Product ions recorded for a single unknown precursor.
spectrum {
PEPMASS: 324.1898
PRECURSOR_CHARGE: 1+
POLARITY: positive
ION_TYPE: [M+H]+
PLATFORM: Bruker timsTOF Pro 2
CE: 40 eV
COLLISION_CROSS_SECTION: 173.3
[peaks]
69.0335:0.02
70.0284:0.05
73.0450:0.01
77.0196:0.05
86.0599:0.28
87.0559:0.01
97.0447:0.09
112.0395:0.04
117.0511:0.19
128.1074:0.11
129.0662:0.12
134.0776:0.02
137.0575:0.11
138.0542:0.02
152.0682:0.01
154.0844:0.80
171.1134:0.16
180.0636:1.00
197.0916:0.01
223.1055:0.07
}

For [M+H]+ the neutral molecule weighs 324.1898 - 1.0073 = 323.1825.
Formula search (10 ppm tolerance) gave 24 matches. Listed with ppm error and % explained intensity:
C9H22FN9O3 -1.4 ppm, 92%
C14H24F3N3O2 +1.4 ppm, 99%
C12H21N9O2 +2.2 ppm, 95%
Unlike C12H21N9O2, C14H24F3N3O2 can explain m/z 97.0447, namely as C6H6F+.
Formula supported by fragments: C14H24F3N3O2, +1.4 ppm, RDBE 3.
Going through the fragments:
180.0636 C7H9F3NO+, loss of C7H16N2O
171.1134 C8H15N2O2+, loss of C6H10F3N
154.0844 C6H11F3N+, loss of C8H14N2O2
137.0575 C6H8F3+, loss of C8H17N3O2
129.0662 C5H9N2O2+, loss of C9H16F3N
117.0511 C6H7F2+, loss of C8H18FN3O2
86.0599 C4H8NO+, loss of C10H17F3N2O
Identity: N-(propan-2-yl)-3-{[3-(trifluoromethyl)piperidine-1-carbonyl]amino}butanamide, C14H24F3N3O2, structure CC(C)NC(=O)CC(C)NC(=O)N1CCCC(C(F)(F)F)C1.
